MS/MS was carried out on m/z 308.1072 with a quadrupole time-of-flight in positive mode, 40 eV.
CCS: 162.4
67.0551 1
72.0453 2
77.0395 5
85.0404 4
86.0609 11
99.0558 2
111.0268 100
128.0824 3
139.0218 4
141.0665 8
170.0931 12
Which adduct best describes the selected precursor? [M+H]+
Formulas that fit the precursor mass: C9H12F3N7O2 (-1.7 ppm), C14H17N3O3S (+2.8 ppm), C14H20ClF2NS (+8.5 ppm); 47 CHNOPSFCl formulas within 10 ppm
Top-ranked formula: C14H17N3O3S
What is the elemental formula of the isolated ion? C14H18N3O3S+
Which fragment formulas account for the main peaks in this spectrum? 170.0931 C7H12N3O2+, 111.0268 C6H7S+, 86.0609 C4H8NO+
Give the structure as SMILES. Cc1nnc(C2CN(C(=O)C(C)c3cccs3)CCO2)o1
